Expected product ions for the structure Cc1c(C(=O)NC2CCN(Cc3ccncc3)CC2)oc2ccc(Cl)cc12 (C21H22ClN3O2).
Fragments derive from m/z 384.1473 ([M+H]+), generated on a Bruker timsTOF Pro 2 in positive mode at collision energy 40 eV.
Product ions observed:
high [above 30% of base peak]: 175.1235,193.0061
mid [5-30%]: 80.0498,92.0500,96.0809,121.0766,147.1045,262.0642
